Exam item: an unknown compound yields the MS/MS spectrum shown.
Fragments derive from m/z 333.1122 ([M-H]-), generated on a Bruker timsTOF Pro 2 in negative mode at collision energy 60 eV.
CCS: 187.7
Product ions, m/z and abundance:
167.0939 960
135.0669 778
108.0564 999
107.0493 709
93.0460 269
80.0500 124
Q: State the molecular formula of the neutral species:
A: C16H19ClN4O2
Q: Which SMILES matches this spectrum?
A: COC1CN(C(=O)Cc2ccc(C)cc2Cl)CC1c1c[nH]nn1
